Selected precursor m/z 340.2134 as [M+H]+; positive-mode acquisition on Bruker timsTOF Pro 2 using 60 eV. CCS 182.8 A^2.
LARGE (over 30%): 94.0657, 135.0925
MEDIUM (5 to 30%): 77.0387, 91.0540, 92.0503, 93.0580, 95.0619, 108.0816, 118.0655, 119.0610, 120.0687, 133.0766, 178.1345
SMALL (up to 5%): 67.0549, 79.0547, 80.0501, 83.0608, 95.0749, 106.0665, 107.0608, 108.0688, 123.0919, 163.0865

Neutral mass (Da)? 339.2059. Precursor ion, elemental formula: C19H26N5O+. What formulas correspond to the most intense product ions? 135.0925 C8H11N2+, 94.0657 C6H8N+, 93.0580 C6H7N+. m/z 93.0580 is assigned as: C6H7N+. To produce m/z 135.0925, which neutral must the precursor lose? C11H15N3O. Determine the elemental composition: C19H25N5O. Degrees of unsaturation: 10. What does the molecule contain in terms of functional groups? amide; aniline nitrogen; pyridine; piperazine; pyrazole. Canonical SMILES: Cc1ccncc1N1CCN(C(=O)C2CCc3cnn(C)c3C2)CC1.
